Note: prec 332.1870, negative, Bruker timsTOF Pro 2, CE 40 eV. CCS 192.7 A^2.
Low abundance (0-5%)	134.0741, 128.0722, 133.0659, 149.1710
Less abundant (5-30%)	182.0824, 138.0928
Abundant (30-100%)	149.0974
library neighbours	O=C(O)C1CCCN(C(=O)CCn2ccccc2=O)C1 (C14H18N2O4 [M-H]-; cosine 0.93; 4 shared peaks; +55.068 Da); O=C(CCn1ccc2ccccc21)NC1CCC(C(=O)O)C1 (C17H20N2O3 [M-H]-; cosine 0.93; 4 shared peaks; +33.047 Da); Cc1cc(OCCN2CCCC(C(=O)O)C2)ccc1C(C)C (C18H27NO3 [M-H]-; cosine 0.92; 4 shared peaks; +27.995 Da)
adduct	[M-H]-
neutral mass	333.1940
formula	C19H27NO4
fragments	182.0824 C9H12NO3-; 149.0974 C10H13O-; 138.0928 C8H12NO-; 134.0741 C9H10O-; 128.0722 C6H10NO2-
smiles	CC(C)(C)c1ccc(OCCC(=O)N2CCC(C(=O)O)CC2)cc1
